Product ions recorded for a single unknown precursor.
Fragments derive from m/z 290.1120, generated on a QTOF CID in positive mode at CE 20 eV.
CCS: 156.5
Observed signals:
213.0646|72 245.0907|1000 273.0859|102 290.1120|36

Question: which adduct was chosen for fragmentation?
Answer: [M+H]+
Question: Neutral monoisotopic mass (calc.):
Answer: 289.1038
Question: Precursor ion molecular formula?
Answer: C12H15F3N3O2+
Question: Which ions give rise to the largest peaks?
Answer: 273.0859 C12H12F3N2O2+, 245.0907 C11H12F3N2O+, 213.0646 C10H8F3N2+
Question: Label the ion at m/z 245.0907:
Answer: C11H12F3N2O+
Question: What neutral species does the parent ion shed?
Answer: H3N (ammonia) to 273.0859, CH3NO (formamide (or NH3 + CO)) to 245.0907
Question: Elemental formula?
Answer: C12H14F3N3O2
Question: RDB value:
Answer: 6
Question: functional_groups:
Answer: amide, methoxy, pyridine, pyrrolidine, trifluoromethyl
Question: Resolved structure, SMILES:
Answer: COC1CC(C(N)=O)N(c2ccc(C(F)(F)F)cn2)C1
Question: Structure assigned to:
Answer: (2S,4S)-4-methoxy-1-[5-(trifluoromethyl)pyridin-2-yl]pyrrolidine-2-carboxamide
